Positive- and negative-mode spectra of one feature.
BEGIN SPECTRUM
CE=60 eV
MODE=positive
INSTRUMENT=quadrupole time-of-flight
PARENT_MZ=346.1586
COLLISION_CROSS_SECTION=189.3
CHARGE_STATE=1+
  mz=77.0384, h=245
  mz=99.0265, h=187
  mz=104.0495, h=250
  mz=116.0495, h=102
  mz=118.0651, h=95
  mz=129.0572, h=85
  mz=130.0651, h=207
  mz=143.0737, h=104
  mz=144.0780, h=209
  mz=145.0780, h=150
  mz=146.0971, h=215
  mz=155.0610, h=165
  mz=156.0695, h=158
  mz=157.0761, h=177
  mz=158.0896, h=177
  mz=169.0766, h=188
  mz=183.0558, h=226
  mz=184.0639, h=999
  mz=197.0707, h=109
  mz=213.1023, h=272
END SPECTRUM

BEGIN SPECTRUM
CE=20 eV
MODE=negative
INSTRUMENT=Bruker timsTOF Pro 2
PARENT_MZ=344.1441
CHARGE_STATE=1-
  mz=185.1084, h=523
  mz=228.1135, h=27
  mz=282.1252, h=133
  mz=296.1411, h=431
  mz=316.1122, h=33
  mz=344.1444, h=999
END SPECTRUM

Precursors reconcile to 345.1513 from 346.1586 as [M+H]+; 345.1514 from 344.1441 as [M-H]-.
{"formula": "C18H23N3O2S", "fragments": "from the [M+H]+ precursor, 213.1023 C13H13N2O+, 184.0639 C11H8N2O+, 183.0558 C11H7N2O+, 169.0766 C11H9N2+, 77.0384 C6H5+", "name": "N-[(3-hydroxythiolan-3-yl)methyl]-1-phenyl-5-propyl-1H-pyrazole-4-carboxamide", "smiles": "CCCc1c(C(=O)NCC2(O)CCSC2)cnn1-c1ccccc1"}
